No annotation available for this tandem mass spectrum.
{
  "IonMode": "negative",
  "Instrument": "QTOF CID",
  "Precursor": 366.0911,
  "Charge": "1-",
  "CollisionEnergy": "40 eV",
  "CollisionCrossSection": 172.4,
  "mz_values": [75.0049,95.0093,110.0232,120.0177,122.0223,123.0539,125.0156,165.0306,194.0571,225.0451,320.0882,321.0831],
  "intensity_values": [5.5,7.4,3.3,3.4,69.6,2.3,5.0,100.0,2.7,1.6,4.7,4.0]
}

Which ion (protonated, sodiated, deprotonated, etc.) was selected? [M+HCOO]-
Theoretical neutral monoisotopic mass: 321.0936
What's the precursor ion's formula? C13H15F3N3O6-
Peak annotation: 165.0306 C7H5N2O3-, 122.0223 C4H3F3N-, 75.0049 C3HF2-
The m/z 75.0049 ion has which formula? C3HF2-
From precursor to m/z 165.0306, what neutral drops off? C6H10F3NO3
Write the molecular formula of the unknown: C12H14F3N3O4
RDB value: 6
Q: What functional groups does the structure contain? amide, methoxy, urea, furan, trifluoromethyl
What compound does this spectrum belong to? N-[(5-carbamoylfuran-2-yl)methyl]-3-methoxy-3-(trifluoromethyl)azetidine-1-carboxamide
Structure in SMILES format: COC1(C(F)(F)F)CN(C(=O)NCc2ccc(C(N)=O)o2)C1
